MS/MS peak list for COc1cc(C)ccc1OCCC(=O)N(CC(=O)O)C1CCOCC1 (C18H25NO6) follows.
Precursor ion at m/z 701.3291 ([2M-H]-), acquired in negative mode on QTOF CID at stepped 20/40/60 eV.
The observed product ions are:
84.045[25] C4H6NO-;120.081[53] C8H10N-;122.037[94] C7H6O2-;137.060[185] C8H9O2-;166.088[65] C9H12NO2-;168.103[214] C9H14NO2-;212.093[999] C10H14NO4-;350.161[460] C18H24NO6-
